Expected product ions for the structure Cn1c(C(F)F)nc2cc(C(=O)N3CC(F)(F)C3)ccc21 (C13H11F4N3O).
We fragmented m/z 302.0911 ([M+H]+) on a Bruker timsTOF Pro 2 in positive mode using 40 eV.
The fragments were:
- dominant (>30%): 182.066; 238.080 [C11H10F2N3O+]
- intermediate (5-30%): 162.060; 181.058; 190.054 [C10H7FN2O+]; 218.073 [C11H9FN3O+]; 282.086 [C13H11F3N3O+]; 302.092 [C13H12F4N3O+]
- minor (<5%): 120.026 [C4H4F2NO+]; 188.083 [C10H10N3O+]; 195.073; 209.053 [C10H7F2N2O+]; 252.096 [C12H12F2N3O+]
Collision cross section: 166.4
